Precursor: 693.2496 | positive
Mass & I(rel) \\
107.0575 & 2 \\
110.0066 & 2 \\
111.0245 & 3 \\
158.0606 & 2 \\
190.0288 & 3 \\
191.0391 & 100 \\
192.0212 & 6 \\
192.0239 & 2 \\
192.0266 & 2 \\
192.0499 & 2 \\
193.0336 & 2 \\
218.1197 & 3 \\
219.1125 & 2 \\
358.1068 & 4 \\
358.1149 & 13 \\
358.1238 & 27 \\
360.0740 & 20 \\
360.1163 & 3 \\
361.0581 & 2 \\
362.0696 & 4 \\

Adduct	[2M+Na]+
Formula	C16H21N3O3S
Name	N-[(oxan-4-yl)[3-(propan-2-yl)-1,2,4-oxadiazol-5-yl]methyl]thiophene-3-carboxamide
Smiles	c1cscc1C(=O)NC(c1nc(C(C)C)no1)C1CCOCC1
Instrument	Bruker timsTOF Pro 2
Collision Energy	60 eV
Ccs	265.2
